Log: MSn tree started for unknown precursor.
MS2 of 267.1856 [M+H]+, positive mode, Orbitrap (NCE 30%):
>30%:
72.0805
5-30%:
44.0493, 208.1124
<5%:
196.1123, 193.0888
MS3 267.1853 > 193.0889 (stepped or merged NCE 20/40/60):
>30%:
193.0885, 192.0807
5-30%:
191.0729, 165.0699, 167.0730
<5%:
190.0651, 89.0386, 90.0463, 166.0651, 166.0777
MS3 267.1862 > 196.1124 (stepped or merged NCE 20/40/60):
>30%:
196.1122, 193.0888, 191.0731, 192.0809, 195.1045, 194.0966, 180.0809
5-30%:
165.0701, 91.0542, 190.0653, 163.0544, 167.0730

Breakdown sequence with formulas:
C18H23N2+ -(C4H12N)-> C14H11N+
C18H23N2+ -(C4H9N)-> C14H14N+
1. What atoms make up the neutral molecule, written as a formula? C18H22N2
2. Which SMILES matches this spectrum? c1ccc2c(c1)CCc1ccccc1N2CCCNC
3. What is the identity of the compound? desipramine
